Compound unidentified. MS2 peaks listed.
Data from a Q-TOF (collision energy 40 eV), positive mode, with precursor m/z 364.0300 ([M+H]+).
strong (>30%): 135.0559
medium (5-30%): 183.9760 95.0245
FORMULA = C15H14BrN3O3
SMILES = c1ccc(C(NC(=O)c2cnn(C3CC3)c2)C(=O)O)c(Br)c1
NAME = 2-(2-bromophenyl)-2-[(1-cyclopropyl-1H-pyrazol-4-yl)formamido]acetic acid
